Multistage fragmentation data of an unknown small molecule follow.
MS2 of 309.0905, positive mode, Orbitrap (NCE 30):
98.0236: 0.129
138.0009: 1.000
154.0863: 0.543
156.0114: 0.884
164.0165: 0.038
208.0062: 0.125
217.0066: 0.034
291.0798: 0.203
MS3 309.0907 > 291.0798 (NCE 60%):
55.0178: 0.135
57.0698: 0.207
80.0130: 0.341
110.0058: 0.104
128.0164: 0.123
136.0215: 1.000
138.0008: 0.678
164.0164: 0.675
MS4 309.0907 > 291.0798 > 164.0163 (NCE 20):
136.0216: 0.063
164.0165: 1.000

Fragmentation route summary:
C14H17N2O4S+ -(H2O)-> C14H15N2O3S+ -(C6H9NO2)-> C8H6NOS+
ADDUCT	[M+H]+
FORMULA	C14H16N2O4S
SMILES	CCCCN1C(=O)CC(Sc2ncccc2C(=O)O)C1=O
